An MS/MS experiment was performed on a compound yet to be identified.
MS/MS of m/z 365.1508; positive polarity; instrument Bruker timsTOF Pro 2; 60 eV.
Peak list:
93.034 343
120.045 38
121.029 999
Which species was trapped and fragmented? [M+H]+
Empirical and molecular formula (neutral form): C21H20N2O4
Structure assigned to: 4-(cyclopentyloxy)-N-(2-methyl-1,3-dioxo-2,3-dihydro-1H-isoindol-5-yl)benzamide
Structural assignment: CN1C(=O)c2ccc(NC(=O)c3ccc(OC4CCCC4)cc3)cc2C1=O
